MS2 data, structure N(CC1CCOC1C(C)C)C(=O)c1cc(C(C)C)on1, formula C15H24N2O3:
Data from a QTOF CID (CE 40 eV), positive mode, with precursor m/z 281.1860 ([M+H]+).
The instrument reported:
81.0704 5 C6H9+; 83.0862 3 C6H11+
109.1016 8 C8H13+; 138.0552 100 C7H8NO2+
156.0662 4
CCS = 169.1
